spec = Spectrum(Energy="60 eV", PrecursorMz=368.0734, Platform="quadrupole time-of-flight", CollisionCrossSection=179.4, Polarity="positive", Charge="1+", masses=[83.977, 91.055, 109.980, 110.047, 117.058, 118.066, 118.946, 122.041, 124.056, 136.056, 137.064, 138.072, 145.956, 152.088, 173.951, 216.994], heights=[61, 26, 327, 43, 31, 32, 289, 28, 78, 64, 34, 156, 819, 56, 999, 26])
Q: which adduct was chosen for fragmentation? [M+H]+. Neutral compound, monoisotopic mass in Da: 367.0654. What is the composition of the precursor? C17H17Cl2FN3O+. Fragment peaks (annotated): 173.951 C6H2Cl2NO+, 138.072 C8H9FN+, 124.056 C7H7FN+. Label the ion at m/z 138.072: C8H9FN+. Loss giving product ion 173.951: C11H15FN2. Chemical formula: C17H16Cl2FN3O. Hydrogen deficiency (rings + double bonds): 10. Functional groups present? amide; aniline nitrogen; benzene ring; pyridine; piperazine; aryl fluoride; aryl chloride. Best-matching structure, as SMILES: CC1CN(c2ccccc2F)CCN1C(=O)c1c(Cl)cncc1Cl.
